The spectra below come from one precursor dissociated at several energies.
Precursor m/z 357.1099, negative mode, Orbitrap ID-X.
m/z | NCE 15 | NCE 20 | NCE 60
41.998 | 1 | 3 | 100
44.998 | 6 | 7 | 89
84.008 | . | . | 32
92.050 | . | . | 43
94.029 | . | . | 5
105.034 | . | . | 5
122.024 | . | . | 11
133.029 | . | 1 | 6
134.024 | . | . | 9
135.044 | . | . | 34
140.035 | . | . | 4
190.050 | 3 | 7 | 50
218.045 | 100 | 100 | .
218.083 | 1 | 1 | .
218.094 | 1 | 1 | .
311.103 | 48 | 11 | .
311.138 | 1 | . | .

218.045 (C11H8NO4-) is most intense at low collision energy but is overtaken by 41.998 (CNO-) at high collision energy.
{"adduct": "[M+HCOO]-", "fragments": "311.103 C17H15N2O4-, 218.045 C11H8NO4-, 190.050 C10H8NO3-, 135.044 C8H7O2-, 122.024 C6H4NO2-, 92.050 C6H6N-, 84.008 C3H2NO2-, 41.998 CNO-", "formula": "C17H16N2O4", "smiles": "O=C(NCC(O)c1ccc(-c2ccco2)o1)Nc1ccccc1"}
